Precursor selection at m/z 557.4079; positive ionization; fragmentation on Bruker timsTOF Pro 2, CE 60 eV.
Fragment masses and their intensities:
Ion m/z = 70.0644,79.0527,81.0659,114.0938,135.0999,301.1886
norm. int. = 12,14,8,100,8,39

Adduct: [2M+H]+
Formula: C16H26N2O2
Fragments: 79.0527 C6H7+, 70.0644 C4H8N+
Smiles: O=C(NC1CCCC(C2CC2)C1)NC1CC2CCC1O2
Name: 1-(3-cyclopropylcyclohexyl)-3-{7-oxabicyclo[2.2.1]heptan-2-yl}urea
